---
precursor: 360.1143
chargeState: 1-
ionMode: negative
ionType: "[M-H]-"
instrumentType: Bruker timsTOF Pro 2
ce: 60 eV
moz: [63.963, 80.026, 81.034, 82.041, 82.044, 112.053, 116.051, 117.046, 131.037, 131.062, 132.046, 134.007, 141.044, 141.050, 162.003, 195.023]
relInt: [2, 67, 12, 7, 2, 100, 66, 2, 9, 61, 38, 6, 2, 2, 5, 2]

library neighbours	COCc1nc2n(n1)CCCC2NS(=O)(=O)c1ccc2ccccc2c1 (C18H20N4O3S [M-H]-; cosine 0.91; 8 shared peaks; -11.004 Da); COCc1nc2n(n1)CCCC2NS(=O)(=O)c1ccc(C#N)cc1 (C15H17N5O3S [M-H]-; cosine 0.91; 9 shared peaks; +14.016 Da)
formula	C16H19N5O3S
precursor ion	C16H18N5O3S-
fragments	134.007 C7H4NS-; 116.051 C8H6N-; 112.053 C4H6N3O-; 82.041 C3H4N3-; 80.026 C3H2N3-
rdbe	10
groups	methoxy, nitrile, sulfonamide, benzene ring
smiles	COCc1nc2n(n1)CCCC2NS(=O)(=O)c1ccc(C#N)cc1C
